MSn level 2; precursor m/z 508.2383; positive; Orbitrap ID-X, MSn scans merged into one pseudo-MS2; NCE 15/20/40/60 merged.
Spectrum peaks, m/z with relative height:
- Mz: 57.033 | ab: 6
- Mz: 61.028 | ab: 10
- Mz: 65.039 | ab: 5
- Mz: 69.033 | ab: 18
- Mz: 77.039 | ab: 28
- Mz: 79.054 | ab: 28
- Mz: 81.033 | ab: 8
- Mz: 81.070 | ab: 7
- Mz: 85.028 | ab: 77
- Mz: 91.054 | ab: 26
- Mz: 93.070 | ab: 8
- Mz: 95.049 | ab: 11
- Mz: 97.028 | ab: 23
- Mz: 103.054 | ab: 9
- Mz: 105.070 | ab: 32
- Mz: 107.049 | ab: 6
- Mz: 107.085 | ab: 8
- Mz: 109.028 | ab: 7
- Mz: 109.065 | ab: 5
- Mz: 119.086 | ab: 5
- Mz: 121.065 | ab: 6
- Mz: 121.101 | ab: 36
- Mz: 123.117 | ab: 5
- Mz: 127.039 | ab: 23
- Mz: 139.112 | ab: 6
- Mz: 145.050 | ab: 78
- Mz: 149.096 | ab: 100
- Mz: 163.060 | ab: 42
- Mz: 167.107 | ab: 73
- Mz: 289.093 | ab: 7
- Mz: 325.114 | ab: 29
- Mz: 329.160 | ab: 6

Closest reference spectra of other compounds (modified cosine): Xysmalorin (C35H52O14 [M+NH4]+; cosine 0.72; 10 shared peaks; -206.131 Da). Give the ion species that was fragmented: [M+NH4]+. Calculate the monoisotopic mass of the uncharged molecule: 490.2050. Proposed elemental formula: C22H34O12. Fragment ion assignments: 149.096 C10H13O+; 145.050 C6H9O4+; 85.028 C4H5O2+. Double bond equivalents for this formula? 6. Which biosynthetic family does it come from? Terpenoids; Monoterpenoids. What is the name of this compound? jasminoside R. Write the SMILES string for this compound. C1=CC(C)=C(C(=O)OC2OC(COC3OC(CO)C(O)C(O)C3O)C(O)C(O)C2O)C(C)(C)C1.
